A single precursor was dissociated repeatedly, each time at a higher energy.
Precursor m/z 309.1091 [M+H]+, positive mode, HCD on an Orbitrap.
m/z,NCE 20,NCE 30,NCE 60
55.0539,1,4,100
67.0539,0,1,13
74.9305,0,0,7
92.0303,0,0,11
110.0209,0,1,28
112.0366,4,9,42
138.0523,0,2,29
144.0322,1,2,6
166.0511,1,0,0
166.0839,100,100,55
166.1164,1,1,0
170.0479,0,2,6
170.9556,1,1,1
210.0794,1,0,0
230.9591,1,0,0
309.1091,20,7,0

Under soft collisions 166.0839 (C7H11F3N+) leads; under hard collisions 55.0539 (C4H7+) leads.
Q: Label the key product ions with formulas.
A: 166.0839 C7H11F3N+, 138.0523 C5H7F3N+, 112.0366 C3H5F3N+, 110.0209 C3H3F3N+, 92.0303 C3H4F2N+, 67.0539 C5H7+, 55.0539 C4H7+
Q: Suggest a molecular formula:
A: C12H16ClF3N4
Q: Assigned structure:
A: FC(F)(F)CN1CCC(N(C)c2ncc(Cl)cn2)CC1
